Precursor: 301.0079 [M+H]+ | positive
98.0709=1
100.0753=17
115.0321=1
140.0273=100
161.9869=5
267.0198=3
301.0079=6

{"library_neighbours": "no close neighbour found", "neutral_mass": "300.0003", "candidate_formulas": "C11H10Cl2N4S (+1.0 ppm), C9H8F3O6P (-1.5 ppm), C16H9ClO2S (-1.8 ppm), C12H7F2O5P (+2.4 ppm), C11H6F2N2O4S (-3.4 ppm); 35 CHNOPSFCl formulas within 5 ppm", "formula": "C11H10Cl2N4S", "fragments": "161.9869 C6H6Cl2N+, 140.0273 C5H6N3S+", "smiles": "Cc1cc2n(n1)SC(Nc1cc(Cl)ccc1Cl)N2", "name": "N-(2,5-dichlorophenyl)-6-methyl-1,2-dihydropyrazolo[1,5-b][1,2,4]thiadiazol-2-amine", "instrument": "Orbitrap ID-X", "collision_energy": "20% (normalized)"}
